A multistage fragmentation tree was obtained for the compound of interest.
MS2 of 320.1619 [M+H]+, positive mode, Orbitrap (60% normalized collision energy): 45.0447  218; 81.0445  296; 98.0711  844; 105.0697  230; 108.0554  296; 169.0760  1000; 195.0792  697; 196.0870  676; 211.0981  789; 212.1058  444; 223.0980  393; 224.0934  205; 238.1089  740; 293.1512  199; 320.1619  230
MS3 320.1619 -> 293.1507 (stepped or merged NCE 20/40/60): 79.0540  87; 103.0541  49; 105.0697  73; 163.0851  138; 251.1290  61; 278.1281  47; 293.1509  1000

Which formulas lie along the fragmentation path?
C17H18N7+ -(CHN)-> C16H17N6+
{"formula": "C17H17N7", "smiles": "Cc1cc(N)n(-c2ncnc3c2cnn3-c2cccc(C)c2C)n1"}
